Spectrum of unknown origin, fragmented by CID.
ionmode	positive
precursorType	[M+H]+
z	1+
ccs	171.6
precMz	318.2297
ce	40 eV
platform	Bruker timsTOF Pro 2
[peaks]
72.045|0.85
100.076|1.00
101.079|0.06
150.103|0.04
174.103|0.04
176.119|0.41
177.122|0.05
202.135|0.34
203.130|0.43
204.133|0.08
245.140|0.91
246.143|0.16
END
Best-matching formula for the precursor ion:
C17H28N5O+
Anyone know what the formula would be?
C17H27N5O
Note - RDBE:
7
Groups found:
urea; piperazine; pyrimidine
Predicted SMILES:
CCN(CC)C(=O)N1CCN(c2ncc3c(n2)CCCC3)CC1
Any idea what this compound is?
N,N-diethyl-4-(5,6,7,8-tetrahydroquinazolin-2-yl)piperazine-1-carboxamide
